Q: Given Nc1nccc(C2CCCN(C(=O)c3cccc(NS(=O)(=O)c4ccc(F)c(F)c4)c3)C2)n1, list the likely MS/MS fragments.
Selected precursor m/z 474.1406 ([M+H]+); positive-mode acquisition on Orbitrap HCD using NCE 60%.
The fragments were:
strong (>30%): 91.042 119.036 160.987 162.102 176.982 296.019
medium (5-30%): 120.081 135.092 136.087 141.026 145.076 146.071 147.079 148.087 160.087 161.095 177.113
weak (<5%): 122.071 134.071 204.062
